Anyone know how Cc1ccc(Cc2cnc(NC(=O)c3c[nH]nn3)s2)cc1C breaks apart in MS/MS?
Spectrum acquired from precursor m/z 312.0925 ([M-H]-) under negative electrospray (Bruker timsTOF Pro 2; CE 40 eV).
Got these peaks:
65.0140 29
68.0256 40 C2H2N3-
82.9837 21 C3HNS-
97.9943 999 C3H2N2S-
136.0265 64
163.0587 40
165.0000 20
168.0819 125
183.0925 28
190.0690 148 C11H12NS-
214.0694 29
217.0803 192 C12H13N2S-
222.1026 32
241.0798 117
